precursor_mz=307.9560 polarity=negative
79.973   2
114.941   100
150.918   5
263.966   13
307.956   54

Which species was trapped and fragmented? [M-H]-. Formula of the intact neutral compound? C10H9Cl2NO4S. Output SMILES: O=C(O)C1CN(C(=O)c2cc(Cl)sc2Cl)CCO1. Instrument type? Bruker timsTOF Pro 2. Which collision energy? stepped 20/40/60 eV. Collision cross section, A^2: 161.9.
